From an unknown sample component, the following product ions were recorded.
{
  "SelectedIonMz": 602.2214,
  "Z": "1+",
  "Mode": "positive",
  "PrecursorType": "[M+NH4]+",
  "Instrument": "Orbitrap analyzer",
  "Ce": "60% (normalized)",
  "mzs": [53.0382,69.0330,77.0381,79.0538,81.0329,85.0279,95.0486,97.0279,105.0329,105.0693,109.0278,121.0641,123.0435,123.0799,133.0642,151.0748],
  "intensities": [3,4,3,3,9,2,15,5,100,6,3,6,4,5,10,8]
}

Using [M+NH4]+, the arithmetic 602.2214 - 18.0338 gives 584.1876 Da for M.
The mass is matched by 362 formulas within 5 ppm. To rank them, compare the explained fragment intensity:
C27H32N6O5S2 0.0 ppm, 100%
C20H34Cl2N8O8 -0.2 ppm, 100%
C29H35F3O5S2 -0.4 ppm, 100%
C23H29FN6O11 -0.4 ppm, 100%
C30H32O12 -3.1 ppm, 100%
Coverage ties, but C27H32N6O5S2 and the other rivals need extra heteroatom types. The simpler C30H32O12 is right (-3.1 ppm; RDBE 15).
Fragment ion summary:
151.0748 C9H11O2+, loss of C21H25NO10
133.0642 C9H9O+, loss of C21H27NO11
121.0641 C8H9O+, loss of C22H27NO11
105.0693 C8H9+, loss of C22H27NO12
105.0329 C7H5O+, loss of C23H31NO11; benzoyl
95.0486 C6H7O+, loss of C24H29NO11
81.0329 C5H5O+, loss of C25H31NO11
Fragments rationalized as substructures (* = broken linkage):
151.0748 *C(*)COC(=O)c1ccccc1
Likely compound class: Lipids and lipid-like molecules > Prenol lipids
Which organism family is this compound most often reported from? Paeoniaceae
Spectrum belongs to Benzoylalbiflorin (C30H32O12); structure given as CC12CC(O)C3CC1(OC1OC(COC(=O)c4ccccc4)C(O)C(O)C1O)C3(COC(=O)c1ccccc1)C(=O)O2.
